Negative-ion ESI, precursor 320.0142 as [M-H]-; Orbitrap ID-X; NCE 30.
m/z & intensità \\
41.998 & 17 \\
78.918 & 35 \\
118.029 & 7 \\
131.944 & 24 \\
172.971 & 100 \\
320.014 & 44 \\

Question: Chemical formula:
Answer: C12H12BrN5O
Question: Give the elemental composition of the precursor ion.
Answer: C12H11BrN5O-
Question: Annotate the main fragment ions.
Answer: 172.971 C5H6BrN2-, 78.918 Br-, 41.998 CNO-
Question: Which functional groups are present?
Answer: amide, pyridine, pyrazole, aryl bromide
Question: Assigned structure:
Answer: Cc1nn(C)c(C(=O)NN=Cc2cccnc2)c1Br
